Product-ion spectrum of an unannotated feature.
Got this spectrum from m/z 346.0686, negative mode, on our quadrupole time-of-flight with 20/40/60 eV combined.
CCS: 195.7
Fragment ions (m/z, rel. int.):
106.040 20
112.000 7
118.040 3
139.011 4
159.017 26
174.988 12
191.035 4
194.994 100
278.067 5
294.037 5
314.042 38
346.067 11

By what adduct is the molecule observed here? [M-H]-
Assigned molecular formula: C13H13ClF3N5O
2D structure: COC1CC(c2ncn[nH]2)N(c2ncc(C(F)(F)F)cc2Cl)C1
